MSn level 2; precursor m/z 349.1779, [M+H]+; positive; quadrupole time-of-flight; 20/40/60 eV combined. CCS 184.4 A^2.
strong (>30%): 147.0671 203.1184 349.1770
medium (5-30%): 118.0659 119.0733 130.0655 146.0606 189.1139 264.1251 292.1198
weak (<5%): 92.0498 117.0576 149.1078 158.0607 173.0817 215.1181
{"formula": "C19H20N6O", "smiles": "Cc1cc(C#N)nc(NCC2CC(=O)N(C3CC3)C2c2cccnc2)n1"}
